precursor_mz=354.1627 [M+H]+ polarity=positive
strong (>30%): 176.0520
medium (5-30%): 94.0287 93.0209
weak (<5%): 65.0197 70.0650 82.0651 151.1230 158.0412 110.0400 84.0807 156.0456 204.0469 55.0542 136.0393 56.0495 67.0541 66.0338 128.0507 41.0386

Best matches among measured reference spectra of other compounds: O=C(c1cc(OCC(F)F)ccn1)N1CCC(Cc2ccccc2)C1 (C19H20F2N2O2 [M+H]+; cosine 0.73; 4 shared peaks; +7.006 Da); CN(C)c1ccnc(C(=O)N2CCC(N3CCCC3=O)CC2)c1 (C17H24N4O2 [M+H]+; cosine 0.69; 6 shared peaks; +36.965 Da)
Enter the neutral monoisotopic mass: 353.1551
Which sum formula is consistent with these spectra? C17H21F2N3O3
Best-matching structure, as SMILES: O=C(NC1CC1)C1CCCN(C(=O)c2cccc(OCC(F)F)n2)C1
Which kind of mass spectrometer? Orbitrap ID-X
CE: 60% (normalized)
